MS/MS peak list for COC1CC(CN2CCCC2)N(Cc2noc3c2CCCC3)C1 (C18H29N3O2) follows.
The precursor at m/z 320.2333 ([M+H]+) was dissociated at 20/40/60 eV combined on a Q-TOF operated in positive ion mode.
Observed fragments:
STRONG:
249.161; 320.234
MEDIUM:
126.092; 177.103; 180.104
WEAK:
91.055; 94.066; 96.081; 120.081; 128.108; 165.103; 190.124; 217.134
